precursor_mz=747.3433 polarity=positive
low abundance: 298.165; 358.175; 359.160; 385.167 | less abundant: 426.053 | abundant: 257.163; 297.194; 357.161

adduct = [2M+Na]+
formula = C18H26N4O2S
precursor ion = C36H52N8NaO4S2+
fragments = 385.167 C18H26N4NaO2S+, 257.163 C14H22N2NaO+
smiles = Cc1nnsc1C(=O)N1CCCC1C(=O)N1CCCC1C1CCCC1
instrument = Bruker timsTOF Pro 2
collision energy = 40 eV
ccs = 260.5
